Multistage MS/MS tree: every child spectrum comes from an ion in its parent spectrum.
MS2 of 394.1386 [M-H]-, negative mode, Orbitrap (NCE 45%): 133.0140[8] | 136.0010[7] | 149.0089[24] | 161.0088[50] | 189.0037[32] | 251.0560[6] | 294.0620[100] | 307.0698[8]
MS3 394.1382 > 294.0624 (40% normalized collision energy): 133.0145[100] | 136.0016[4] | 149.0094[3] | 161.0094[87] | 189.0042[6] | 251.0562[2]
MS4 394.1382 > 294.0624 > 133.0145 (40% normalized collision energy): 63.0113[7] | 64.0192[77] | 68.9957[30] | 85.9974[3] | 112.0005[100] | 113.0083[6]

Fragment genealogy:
C19H19F3N3O3- -(C5H10NO)-> C14H9F3N2O2- -(C9H7NO2)-> C5H2F3N-
Formula	C19H20F3N3O3
Smiles	O=C(NC(CN1CCOCC1)c1ccccc1)c1cc(C(F)(F)F)c[nH]c1=O
